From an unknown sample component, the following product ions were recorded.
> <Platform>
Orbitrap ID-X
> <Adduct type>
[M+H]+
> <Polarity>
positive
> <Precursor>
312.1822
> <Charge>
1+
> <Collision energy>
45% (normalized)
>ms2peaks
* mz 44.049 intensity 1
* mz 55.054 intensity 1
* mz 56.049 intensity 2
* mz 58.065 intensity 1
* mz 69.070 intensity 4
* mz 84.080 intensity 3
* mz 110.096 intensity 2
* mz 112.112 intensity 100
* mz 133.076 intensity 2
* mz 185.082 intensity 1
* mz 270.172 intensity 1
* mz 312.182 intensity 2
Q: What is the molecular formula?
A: C17H21N5O
Q: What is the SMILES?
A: Cc1nc(-c2nn(CCN3CCCCC3)c3ccccc23)no1
Q: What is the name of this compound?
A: 3-(5-METHYL-1,2,4-OXADIAZOL-3-YL)-1-[2-(PIPERIDIN-1-YL)ETHYL]-1H-INDAZOLE
